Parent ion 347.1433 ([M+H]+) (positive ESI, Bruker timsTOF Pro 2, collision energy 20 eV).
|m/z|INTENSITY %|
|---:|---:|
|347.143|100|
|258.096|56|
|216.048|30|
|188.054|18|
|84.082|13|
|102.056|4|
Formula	C18H22N2O3S
Name	2-({1-[2-(1-benzothiophen-3-yl)acetyl]piperidin-4-yl}(methyl)amino)acetic acid
Smiles	CN(CC(=O)O)C1CCN(C(=O)Cc2csc3ccccc23)CC1
